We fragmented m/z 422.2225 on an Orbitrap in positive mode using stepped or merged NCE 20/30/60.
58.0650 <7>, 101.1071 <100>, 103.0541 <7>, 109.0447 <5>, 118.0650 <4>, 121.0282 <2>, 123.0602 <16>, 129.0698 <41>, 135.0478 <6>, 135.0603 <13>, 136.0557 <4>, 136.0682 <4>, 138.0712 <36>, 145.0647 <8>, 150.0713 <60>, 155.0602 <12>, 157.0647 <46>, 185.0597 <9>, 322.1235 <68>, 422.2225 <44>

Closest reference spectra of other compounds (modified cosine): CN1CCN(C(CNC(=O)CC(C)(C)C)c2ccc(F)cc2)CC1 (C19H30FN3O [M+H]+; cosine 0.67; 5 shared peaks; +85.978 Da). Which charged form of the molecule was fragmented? [M+H]+. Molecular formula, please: C25H28FN3O2. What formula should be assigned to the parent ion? C25H29FN3O2+. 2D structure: CN1CCN(C(CNC(=O)COc2ccc3ccccc3c2)c2ccc(F)cc2)CC1.
